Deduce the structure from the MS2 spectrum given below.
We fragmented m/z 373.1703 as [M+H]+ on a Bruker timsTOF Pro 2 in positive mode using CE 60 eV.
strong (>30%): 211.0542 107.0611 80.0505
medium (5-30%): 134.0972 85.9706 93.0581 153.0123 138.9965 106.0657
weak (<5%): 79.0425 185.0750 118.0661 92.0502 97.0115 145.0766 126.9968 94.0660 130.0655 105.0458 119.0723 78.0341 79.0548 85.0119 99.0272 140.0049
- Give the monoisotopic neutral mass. 372.1620
- Formula, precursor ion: C19H25N4O2S+
- List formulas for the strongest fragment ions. 185.0750 C8H13N2OS+; 153.0123 C6H5N2OS+; 138.9965 C5H3N2OS+; 134.0972 C9H12N+; 107.0611 C6H7N2+; 93.0581 C6H7N+; 80.0505 C5H6N+; 79.0425 C5H5N+
- Fragment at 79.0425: C5H5N+
- Determine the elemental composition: C19H24N4O2S
- How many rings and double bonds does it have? 10
- Best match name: 3,3-dimethyl-N-[5-(oxan-4-yl)-1,3-thiazol-2-yl]-2-(pyridin-4-yl)azetidine-1-carboxamide
- Molecular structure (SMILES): CC1(C)CN(C(=O)Nc2ncc(C3CCOCC3)s2)C1c1ccncc1
